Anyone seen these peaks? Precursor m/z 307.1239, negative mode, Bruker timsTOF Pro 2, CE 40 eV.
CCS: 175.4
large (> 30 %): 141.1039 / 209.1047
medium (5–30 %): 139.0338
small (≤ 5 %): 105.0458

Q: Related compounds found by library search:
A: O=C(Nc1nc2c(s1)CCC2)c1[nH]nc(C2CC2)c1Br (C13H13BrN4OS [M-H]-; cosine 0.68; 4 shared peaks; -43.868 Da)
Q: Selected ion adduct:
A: [M-H]-
Q: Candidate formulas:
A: C14H20N4O2S (+1.6 ppm), C12H25N2O3PS (-3.8 ppm), C11H18F2N4O4 (+5.1 ppm), C21H21Cl (-6.5 ppm), C12H19F3N4S (+9.5 ppm); 33 CHNOPSFCl formulas within 10 ppm
Q: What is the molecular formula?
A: C14H20N4O2S
Q: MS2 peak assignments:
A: 141.1039 C7H13N2O-; 139.0338 C6H7N2S-
Q: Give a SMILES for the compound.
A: NC(=O)CC1CCN(C(=O)Nc2nc(C3CC3)cs2)CC1
Q: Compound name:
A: 4-(carbamoylmethyl)-N-(4-cyclopropyl-1,3-thiazol-2-yl)piperidine-1-carboxamide
